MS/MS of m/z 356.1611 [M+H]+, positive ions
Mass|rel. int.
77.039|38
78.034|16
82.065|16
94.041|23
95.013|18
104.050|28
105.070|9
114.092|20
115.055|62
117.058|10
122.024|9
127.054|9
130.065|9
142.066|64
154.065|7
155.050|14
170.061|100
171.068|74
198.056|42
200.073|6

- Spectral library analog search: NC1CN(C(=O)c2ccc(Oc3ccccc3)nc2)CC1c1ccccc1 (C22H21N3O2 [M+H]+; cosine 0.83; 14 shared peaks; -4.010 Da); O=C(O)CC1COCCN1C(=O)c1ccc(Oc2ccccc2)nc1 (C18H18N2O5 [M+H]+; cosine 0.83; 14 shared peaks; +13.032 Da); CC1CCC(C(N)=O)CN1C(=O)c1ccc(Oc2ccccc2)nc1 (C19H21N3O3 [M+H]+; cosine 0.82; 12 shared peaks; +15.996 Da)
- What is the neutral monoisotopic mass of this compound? 355.1532
- Formulas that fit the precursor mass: C19H21N3O4 (+1.7 ppm), C11H22F5N3O4 (+2.2 ppm), C13H26ClN3O6 (+7.9 ppm); 60 CHNOPSFCl formulas within 10 ppm
- Proposed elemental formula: C19H21N3O4
- What's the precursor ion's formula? C19H22N3O4+
- Fragment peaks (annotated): 198.056 C12H8NO2+, 171.068 C11H9NO+, 170.061 C11H8NO+, 142.066 C10H8N+, 114.092 C6H12NO+, 95.013 C5H3O2+, 78.034 C5H4N+, 77.039 C6H5+
- Structural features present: amide, methoxy, benzene ring, pyridine, pyrrolidine
- Give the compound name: 2-(methoxymethyl)-1-(6-phenoxypyridine-3-carbonyl)pyrrolidine-2-carboxamide
- Please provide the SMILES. O(c1ccccc1)c1ccc(C(=O)N2CCCC2(COC)C(N)=O)cn1
- Instrument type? Bruker timsTOF Pro 2
- CE: 60 eV
- Collision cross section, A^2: 189.0
